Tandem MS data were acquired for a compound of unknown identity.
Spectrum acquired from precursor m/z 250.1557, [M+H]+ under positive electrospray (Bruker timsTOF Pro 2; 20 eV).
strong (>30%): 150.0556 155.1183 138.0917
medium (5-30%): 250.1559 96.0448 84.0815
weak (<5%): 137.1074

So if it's [M+H]+, the molecule itself is 250.1557 - 1.0073 = 249.1484 Da.
Within 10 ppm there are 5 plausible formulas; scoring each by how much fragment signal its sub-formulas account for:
C10H20FN3O3 -1.8 ppm, 38%
C13H19N3O2 +2.8 ppm, 100%
C11H24NO3P -3.8 ppm, 2%
C8H20ClN7 +6.2 ppm, 2%
Highest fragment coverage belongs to C13H19N3O2, which deviates by +2.8 ppm and has RDBE 6.
Assign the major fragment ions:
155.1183 C8H15N2O+, loss of C5H5NO
150.0556 C8H8NO2+, loss of C5H12N2
138.0917 C8H12NO+, loss of C5H8N2O
96.0448 C5H6NO+, loss of C8H14N2O
84.0815 C5H10N+, loss of C8H10N2O2; tetrahydropyridinium (piperidine type)
Each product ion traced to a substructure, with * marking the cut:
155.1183 *CCC(=O)N1CCCC(N)C1
150.0556 *C(=O)CCn1ccccc1=O
138.0917 *CCC(=O)N1CCCC(*)C1
96.0448 *n1ccccc1=O
All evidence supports C13H19N3O2 with the connectivity NC1CCCN(C(=O)CCn2ccccc2=O)C1.
